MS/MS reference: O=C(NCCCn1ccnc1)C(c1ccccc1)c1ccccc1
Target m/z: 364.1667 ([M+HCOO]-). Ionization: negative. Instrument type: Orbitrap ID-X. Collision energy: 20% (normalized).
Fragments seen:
# >30%
44.9976; 167.0856
# 5-30%
318.1603 [C20H20N3O-]
